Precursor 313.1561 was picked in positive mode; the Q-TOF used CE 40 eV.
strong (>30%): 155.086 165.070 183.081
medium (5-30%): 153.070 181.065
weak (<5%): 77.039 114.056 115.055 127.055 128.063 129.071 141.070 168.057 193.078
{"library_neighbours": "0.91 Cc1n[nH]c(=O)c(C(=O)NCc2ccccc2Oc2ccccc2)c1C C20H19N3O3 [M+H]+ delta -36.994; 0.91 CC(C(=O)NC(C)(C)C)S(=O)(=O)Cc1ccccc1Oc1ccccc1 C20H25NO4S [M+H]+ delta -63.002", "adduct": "[M+H]+", "neutral_mass": "312.1474", "formula": "C18H20N2O3", "fragments": "183.081 C13H11O+; 165.070 C13H9+; 155.086 C12H11+", "groups": "amide; benzene ring", "smiles": "CCC(=O)NCC(=O)NCc1ccccc1Oc1ccccc1"}
